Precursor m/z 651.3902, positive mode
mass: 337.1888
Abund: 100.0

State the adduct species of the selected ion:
[2M+Na]+
Which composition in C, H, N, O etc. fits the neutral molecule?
C19H26N2O2
Assign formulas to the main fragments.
337.1888 C19H26N2NaO2+
Instrument:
Bruker timsTOF Pro 2
Energy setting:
40 eV
CCS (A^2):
272.5
